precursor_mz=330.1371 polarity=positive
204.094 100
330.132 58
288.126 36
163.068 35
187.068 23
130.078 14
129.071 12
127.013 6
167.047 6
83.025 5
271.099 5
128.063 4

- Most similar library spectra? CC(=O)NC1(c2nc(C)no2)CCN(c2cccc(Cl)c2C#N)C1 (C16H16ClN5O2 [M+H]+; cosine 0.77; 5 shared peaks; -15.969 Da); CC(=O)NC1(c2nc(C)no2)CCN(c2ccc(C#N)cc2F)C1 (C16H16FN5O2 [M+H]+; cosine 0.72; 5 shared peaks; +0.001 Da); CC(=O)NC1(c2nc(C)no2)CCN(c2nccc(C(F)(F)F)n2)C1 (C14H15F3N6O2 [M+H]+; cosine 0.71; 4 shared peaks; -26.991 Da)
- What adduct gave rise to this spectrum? [M+H]+
- Assigned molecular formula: C16H16FN5O2
- What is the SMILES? C(C)(=O)NC1(c2nc(C)no2)CCN(c2ccc(F)cc2C#N)C1
- Instrument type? Bruker timsTOF Pro 2
- CE: 20/40/60 eV combined
- Collision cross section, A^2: 173.8
